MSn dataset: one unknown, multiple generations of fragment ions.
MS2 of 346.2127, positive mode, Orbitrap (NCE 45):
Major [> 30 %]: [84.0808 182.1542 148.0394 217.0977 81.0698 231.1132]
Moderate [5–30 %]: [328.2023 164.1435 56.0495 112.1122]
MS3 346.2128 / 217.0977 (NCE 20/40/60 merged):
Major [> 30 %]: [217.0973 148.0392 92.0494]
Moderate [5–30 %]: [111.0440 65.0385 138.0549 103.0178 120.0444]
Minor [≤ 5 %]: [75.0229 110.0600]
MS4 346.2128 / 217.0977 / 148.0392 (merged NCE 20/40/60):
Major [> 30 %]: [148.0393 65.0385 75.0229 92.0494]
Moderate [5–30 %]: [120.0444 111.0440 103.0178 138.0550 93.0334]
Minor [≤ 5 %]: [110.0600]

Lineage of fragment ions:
C19H28N3O3+, minus C7H15NO gives C12H13N2O2+, minus C4H7N gives C8H6NO2+
1. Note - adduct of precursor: [M+H]+
2. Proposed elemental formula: C19H27N3O3
3. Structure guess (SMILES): N(C(=O)c1cccc(C(N)=O)c1)C1CCN(C2CCCCC2O)CC1
